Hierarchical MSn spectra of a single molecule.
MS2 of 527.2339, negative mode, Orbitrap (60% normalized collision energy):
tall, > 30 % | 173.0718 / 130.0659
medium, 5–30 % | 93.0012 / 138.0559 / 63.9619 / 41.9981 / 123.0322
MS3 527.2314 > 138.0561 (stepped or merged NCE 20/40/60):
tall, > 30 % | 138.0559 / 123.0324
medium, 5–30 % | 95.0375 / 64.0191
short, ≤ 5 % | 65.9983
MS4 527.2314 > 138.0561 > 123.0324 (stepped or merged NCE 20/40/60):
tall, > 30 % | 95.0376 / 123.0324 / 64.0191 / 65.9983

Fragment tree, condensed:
C27H35N4O5S- -(C20H27N3O3S)-> C7H8NO2- -(CH3)-> C6H5NO2-
1. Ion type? [M-H]-
2. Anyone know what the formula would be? C27H36N4O5S
3. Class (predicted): Indolecarboxylic acids and derivatives
4. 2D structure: CCS(=O)(=O)N1CCC(C(C)n2c(C)c(C(=O)NCc3c(OC)cc(C)[nH]c3=O)c3ccccc32)CC1
